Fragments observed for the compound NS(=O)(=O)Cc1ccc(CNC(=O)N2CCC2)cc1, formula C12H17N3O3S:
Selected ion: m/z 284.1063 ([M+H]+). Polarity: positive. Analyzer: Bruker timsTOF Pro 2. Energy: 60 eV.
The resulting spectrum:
77.039 92 C6H5+
78.047 300 C6H6+
91.055 197 C7H7+
103.055 528 C8H7+
104.063 999 C8H8+
Ion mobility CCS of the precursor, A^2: 165.2
